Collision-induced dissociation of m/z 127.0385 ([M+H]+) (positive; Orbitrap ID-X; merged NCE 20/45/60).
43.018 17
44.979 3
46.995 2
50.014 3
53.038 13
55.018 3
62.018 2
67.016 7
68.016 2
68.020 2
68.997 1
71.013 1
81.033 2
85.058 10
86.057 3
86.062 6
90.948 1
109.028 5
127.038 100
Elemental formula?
C6H6O3
Unsaturation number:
4
Class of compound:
Pyrans / Pyranones and derivatives
Biosynthetic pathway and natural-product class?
Polyketides / Cyclic polyketides
Structural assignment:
Cc1occc(=O)c1O
State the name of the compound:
MALTOL
